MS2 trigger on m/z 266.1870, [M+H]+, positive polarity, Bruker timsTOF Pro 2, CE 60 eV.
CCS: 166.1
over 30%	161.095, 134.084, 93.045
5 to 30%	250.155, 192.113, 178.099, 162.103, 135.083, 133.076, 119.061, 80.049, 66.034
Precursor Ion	C14H24N3O2+
Formula	C14H23N3O2
Smiles	COCc1cc(N2CC(CO)C2)nc(C(C)(C)C)n1
